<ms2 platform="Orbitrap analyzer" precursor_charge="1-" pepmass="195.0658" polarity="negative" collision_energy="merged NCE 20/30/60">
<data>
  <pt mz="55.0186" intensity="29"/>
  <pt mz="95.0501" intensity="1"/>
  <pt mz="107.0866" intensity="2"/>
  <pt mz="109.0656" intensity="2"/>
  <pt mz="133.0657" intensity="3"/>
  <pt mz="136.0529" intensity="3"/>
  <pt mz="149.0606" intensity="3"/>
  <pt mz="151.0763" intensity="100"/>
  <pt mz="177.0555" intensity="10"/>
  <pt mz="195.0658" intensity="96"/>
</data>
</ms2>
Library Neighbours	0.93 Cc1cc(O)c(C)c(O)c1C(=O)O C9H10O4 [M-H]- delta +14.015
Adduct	[M-H]-
Formula	C10H12O4
Fragments	177.0555 C10H9O3-, 151.0763 C9H11O2-, 136.0529 C8H8O2-
Np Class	Shikimates and Phenylpropanoids / Phenolic acids (C6-C1)
Name	2,4-dihydroxy-3,5,6-trimethylbenzoic acid
Smiles	Cc1c(C)c(C(=O)O)c(O)c(C)c1O
Reported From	Umbelopsis ramanniana, Aspergillus nidulans
